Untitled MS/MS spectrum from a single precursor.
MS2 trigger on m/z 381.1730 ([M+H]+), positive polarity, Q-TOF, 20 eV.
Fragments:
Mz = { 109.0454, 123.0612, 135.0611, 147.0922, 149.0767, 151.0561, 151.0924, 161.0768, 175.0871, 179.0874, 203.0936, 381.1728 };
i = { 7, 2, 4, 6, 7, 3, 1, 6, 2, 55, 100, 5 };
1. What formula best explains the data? C21H21FN4O2
2. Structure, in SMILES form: O=C(Cn1cc(-c2ccccc2)nn1)NC1(c2ccc(F)cc2)CCOCC1
